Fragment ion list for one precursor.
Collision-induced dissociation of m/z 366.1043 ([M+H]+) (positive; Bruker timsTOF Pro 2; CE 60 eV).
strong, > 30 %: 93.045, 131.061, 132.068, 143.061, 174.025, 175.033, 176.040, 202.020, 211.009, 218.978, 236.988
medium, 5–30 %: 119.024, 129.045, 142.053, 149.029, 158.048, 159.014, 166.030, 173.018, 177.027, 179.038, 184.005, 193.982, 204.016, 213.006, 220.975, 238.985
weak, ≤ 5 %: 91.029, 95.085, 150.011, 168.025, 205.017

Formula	C17H20ClN3O2S
Name	1-[2-(5-chlorothiophen-2-yl)pyridin-3-yl]-3-[(1s,4s)-4-(hydroxymethyl)cyclohexyl]urea
Smiles	O=C(Nc1cccnc1-c1ccc(Cl)s1)NC1CCC(CO)CC1
